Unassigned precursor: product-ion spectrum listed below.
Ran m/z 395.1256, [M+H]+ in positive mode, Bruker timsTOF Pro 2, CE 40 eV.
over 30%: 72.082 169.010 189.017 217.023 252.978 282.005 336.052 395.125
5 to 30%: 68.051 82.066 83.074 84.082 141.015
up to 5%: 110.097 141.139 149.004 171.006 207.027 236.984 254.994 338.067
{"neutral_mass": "394.1174", "precursor_ion": "C16H22F3N2O4S+", "formula": "C16H21F3N2O4S", "smiles": "CCN(C)CC1CCN(S(=O)(=O)c2ccc(C(=O)O)c(C(F)(F)F)c2)C1", "name": "4-[(3-{[ethyl(methyl)amino]methyl}pyrrolidin-1-yl)sulfonyl]-2-(trifluoromethyl)benzoic acid"}
